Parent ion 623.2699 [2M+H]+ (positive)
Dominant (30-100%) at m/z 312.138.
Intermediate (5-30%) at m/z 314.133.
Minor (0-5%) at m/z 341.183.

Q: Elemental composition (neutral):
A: C14H21N3O3S
Q: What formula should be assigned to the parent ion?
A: C28H43N6O6S2+
Q: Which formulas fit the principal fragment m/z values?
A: 312.138 C14H22N3O3S+
Q: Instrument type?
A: Bruker timsTOF Pro 2
Q: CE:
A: 20 eV
Q: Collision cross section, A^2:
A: 241.2
